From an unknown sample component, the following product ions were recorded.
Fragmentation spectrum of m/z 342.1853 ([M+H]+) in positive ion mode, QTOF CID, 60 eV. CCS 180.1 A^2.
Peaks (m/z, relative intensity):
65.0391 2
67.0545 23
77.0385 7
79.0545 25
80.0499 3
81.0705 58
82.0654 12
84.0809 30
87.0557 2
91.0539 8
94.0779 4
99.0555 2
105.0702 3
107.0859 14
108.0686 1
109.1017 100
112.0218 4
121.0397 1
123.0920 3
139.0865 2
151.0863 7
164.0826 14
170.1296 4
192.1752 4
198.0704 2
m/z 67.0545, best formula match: C5H7+. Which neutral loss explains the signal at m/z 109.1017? C8H15N3O3S. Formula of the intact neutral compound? C16H27N3O3S. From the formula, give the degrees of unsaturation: 5. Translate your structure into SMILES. C1CNC(=O)N1C1CCCN(S(=O)(=O)CC23CCC(CC2)C3)C1.
